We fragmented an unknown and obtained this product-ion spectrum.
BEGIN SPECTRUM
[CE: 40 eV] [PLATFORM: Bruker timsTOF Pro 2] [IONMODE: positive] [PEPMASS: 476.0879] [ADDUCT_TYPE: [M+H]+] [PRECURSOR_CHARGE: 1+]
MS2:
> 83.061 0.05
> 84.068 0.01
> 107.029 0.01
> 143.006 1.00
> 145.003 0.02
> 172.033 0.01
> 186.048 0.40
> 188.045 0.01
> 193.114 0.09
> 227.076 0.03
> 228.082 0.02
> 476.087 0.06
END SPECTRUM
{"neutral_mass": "475.0803", "precursor_ion": "C19H24ClFN3O4S2+", "fragments": "193.114 C11H14FN2+, 186.048 C9H10ClFN+, 143.006 C7H5ClF+, 83.061 C4H7N2+", "formula": "C19H23ClFN3O4S2", "rdbe": "9", "groups": "tertiary amine; sulfonamide; benzene ring; piperazine; aryl fluoride; aryl chloride", "smiles": "CN(C)S(=O)(=O)c1cccc(S(=O)(=O)N2CCN(Cc3c(F)cccc3Cl)CC2)c1"}
